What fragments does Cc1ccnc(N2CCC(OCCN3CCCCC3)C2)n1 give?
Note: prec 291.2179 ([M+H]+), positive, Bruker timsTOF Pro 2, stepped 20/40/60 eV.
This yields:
strong (>30%): 112.1127 [C7H14N+] 291.2187 [C16H27N4O+]
medium (5-30%): 93.0455 [C5H5N2+] 147.0796 162.1030 [C9H12N3+]
weak (<5%): 78.0347 [C5H4N+] 84.0815 [C5H10N+] 145.0768 [C9H9N2+] 146.0724 [C8H8N3+] 160.0875 [C9H10N3+] 206.1288 [C11H16N3O+]
